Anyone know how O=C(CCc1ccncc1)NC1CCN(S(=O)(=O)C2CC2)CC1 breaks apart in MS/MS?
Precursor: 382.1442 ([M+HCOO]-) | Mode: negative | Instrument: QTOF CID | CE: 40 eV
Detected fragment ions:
105.0018 999 C3H5O2S-
336.1396 807 C16H22N3O3S-
203.1183 692 C12H15N2O-
232.1456 428 C13H18N3O-
203.0862 181 C8H15N2O2S-
104.0513 43 C7H6N-
132.0447 38 C8H6NO-
120.0115 33 C3H6NO2S-
175.0881 31 C10H11N2O-
148.0761 30 C9H10NO-
149.0701 29 C8H9N2O-
